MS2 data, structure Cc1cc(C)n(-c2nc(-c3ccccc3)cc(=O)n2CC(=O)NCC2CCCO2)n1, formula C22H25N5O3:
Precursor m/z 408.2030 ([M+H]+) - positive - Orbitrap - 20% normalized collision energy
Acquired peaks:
408.2025 (100) <C22H26N5O3+>, 307.1189 (38) <C17H15N4O2+>, 142.0860 (8) <C7H12NO2+>, 267.1241 (8) <C15H15N4O+>, 279.1243 (6) <C16H15N4O+>
